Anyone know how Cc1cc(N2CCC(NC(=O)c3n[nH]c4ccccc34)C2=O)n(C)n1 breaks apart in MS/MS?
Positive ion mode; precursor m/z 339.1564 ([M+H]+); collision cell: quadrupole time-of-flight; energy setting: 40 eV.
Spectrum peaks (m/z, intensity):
m/z 96.0688 I 3 / m/z 124.0878 I 100 / m/z 145.0405 I 23 / m/z 150.1036 I 23 / m/z 152.1191 I 10 / m/z 178.0991 I 3 / m/z 195.1250 I 16
CCS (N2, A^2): 184.5
